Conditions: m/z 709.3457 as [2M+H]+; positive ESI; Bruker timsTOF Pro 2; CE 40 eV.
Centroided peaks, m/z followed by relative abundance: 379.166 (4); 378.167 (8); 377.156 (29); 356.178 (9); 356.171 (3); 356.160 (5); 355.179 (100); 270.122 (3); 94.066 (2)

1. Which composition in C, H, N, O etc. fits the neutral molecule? C19H22N4O3
2. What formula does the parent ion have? C38H45N8O6+
3. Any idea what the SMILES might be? CC1(c2nc(-c3cccc(CN4CCCC4=O)c3)no2)CCC(=O)NC1
4. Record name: 5-methyl-5-(3-{3-[(2-oxopyrrolidin-1-yl)methyl]phenyl}-1,2,4-oxadiazol-5-yl)piperidin-2-one
